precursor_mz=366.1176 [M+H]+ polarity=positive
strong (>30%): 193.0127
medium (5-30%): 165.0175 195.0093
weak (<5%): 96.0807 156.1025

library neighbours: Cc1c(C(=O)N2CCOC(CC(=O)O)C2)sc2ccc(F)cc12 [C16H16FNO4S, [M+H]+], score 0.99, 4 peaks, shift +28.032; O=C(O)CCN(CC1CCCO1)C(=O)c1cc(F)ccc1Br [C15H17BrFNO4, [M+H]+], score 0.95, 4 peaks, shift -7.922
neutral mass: 365.1097
candidate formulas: C18H20FNO4S (+1.7 ppm), C13H23N3O5S2 (+6.6 ppm), C10H19ClF3N5O4 (+7.0 ppm); 100 CHNOPSFCl formulas within 10 ppm
formula: C18H20FNO4S
fragments: 193.0127 C10H6FOS+; 165.0175 C9H6FS+
smiles: c1(F)ccc2c(C)c(C(=O)N3CCC(COC)(C(=O)O)CC3)sc2c1
instrument: Bruker timsTOF Pro 2
collision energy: 40 eV
ccs: 184.5
